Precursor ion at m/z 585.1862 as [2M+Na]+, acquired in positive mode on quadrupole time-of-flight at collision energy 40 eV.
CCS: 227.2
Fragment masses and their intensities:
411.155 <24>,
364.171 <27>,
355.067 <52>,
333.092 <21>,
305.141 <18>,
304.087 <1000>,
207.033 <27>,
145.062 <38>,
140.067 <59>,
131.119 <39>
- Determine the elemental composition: C13H13F2N3O2
- Functional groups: alcohol; benzene ring; pyrrolidine; aryl fluoride
- Name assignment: 5-(2,5-difluorophenyl)-1-(5-methyl-1,3,4-oxadiazol-2-yl)pyrrolidin-3-ol
- Translate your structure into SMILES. Cc1nnc(N2CC(O)CC2c2cc(F)ccc2F)o1
